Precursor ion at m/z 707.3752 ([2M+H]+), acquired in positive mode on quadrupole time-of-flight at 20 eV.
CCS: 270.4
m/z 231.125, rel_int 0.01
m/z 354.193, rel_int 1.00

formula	C19H23N5O2
smiles	Cc1ccc(-n2cc(NC(=O)NC3CC(=O)N(C4CC4)C3)cn2)c(C)c1
